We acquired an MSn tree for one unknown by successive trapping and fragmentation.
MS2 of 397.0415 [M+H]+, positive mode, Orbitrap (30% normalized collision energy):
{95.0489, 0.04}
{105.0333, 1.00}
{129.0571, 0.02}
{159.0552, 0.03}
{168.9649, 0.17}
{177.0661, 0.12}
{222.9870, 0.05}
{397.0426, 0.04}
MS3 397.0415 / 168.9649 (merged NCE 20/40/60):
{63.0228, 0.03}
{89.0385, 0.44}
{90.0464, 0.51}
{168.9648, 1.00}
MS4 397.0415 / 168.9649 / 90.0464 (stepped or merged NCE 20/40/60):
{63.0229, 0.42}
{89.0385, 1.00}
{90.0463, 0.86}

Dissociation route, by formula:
C17H14BrN6O+, minus C10H8N6O gives C7H6Br+, minus Br gives C7H6+
Formula	C17H13BrN6O
Smiles	Brc1ccccc1Cc1nnn(Cc2noc(-c3ccccc3)n2)n1
